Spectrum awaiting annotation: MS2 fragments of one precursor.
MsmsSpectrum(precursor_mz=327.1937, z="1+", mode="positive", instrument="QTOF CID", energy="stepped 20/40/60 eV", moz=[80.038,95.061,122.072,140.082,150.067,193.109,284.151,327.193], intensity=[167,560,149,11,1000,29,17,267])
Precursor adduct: [M+H]+. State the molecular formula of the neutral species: C17H22N6O. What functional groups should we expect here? amide; tertiary amine; aniline nitrogen; pyridine; piperazine. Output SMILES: CN(C)c1cnc(C(=O)N2CCN(Cc3ccncc3)CC2)cn1.
